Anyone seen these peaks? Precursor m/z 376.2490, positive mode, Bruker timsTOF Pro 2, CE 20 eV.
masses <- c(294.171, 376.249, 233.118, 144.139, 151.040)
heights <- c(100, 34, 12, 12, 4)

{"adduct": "[M+H]+", "neutral_mass": "375.2410", "candidate_formulas": "C15H33N7O2S (+0.2 ppm), C22H33NO4 (+2.0 ppm), C20H35F2NOS (+2.6 ppm), C19H35ClFN3O (-9.4 ppm); 23 CHNOPSFCl formulas within 10 ppm", "formula": "C22H33NO4", "fragments": "294.171 C16H24NO4+, 233.118 C14H17O3+, 151.040 C8H7O3+, 144.139 C8H18NO+", "smiles": "CCCC1(CO)CCN(C(=O)c2ccc(OC)cc2OC2CCCCC2)C1"}
